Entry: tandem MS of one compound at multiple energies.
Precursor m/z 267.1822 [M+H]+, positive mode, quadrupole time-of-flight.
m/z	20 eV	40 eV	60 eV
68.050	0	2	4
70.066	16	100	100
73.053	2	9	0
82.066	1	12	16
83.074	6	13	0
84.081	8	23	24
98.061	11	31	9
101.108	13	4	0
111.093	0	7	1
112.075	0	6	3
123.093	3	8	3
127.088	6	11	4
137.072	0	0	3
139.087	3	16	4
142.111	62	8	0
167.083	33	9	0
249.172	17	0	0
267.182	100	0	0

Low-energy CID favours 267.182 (C13H23N4O2+), whereas high-energy CID favours 70.066 (C4H8N+).
FRAGMENTS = 249.172 C13H21N4O+, 167.083 C8H11N2O2+, 142.111 C7H14N2O+, 139.087 C7H11N2O+, 127.088 C6H11N2O+, 101.108 C5H13N2+, 98.061 C5H8NO+, 84.081 C5H10N+
FORMULA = C13H22N4O2
SMILES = C(N)C1CCCN1C(=O)COc1c(C)nn(C)c1C
